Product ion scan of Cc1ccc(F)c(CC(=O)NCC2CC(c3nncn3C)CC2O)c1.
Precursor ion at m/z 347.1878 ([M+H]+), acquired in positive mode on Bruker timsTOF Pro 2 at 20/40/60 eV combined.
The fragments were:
84.0568:0.072
123.0615:0.268
146.0719:0.063
147.0795:0.096
162.1035:0.741
179.1299:0.350
180.1210:0.086
197.1405:0.108
329.1777:0.402
347.1883:1.000
Collision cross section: 183.6
